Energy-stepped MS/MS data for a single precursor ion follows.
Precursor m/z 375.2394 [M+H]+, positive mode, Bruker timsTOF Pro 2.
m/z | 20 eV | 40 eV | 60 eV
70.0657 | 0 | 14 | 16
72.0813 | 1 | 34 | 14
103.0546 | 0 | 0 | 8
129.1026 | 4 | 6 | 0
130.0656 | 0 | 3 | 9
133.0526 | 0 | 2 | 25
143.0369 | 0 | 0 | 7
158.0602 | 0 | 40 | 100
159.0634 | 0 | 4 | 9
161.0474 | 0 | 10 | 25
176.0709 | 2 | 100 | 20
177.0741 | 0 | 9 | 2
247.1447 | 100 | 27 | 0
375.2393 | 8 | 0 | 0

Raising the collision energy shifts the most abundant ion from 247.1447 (C14H19N2O2+) to 158.0602 (C10H8NO+).
FORMULA: C20H30N4O3
SMILES: CNC(=O)C1CCCN1C(=O)NCC(c1cccc(OC)c1)N1CCCC1
